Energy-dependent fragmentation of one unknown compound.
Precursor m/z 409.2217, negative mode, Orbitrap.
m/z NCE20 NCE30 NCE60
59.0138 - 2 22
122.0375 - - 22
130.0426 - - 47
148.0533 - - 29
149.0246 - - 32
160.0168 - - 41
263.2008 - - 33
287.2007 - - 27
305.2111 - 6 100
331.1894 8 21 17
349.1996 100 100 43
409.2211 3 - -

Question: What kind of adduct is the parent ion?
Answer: [M-H]-
Question: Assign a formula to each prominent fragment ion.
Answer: 349.1996 C20H29O5-, 331.1894 C20H27O4-, 287.2007 C19H27O2-, 263.2008 C17H27O2-, 160.0168 C9H4O3-, 149.0246 C8H5O3-, 148.0533 C9H8O2-, 122.0375 C7H6O2-
Question: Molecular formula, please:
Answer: C22H34O7
Question: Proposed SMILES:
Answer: CC(=O)OC(CCCCCCCCCC(C)O)Cc1cc(O)cc(O)c1C(=O)O
Question: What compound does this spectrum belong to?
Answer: 2-[(2R,12S)-2-acetyloxy-12-hydroxytridecyl]-4,6-dihydroxybenzoic acid
Question: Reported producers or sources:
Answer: Ononis viscosa
